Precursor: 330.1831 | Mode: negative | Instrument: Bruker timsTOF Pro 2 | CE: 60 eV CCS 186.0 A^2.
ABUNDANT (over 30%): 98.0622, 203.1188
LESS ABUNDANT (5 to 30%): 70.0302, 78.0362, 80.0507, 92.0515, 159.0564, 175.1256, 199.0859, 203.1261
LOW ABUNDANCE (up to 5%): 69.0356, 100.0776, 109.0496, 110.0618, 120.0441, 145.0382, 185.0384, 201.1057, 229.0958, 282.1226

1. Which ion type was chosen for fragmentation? [M-H]-
2. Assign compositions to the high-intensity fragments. 203.1188 C12H15N2O-, 159.0564 C9H7N2O-, 98.0622 C5H8NO-
3. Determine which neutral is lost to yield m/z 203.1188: C6H9NO2
4. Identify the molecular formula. C18H25N3O3
5. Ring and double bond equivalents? 8
6. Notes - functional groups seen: amide, alcohol, urea, benzene ring, piperidine
7. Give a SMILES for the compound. O=C(Nc1cccc(C(=O)N2CCCCC2)c1)N1CCCC(O)C1
8. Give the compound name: 3-hydroxy-N-[3-(piperidine-1-carbonyl)phenyl]piperidine-1-carboxamide
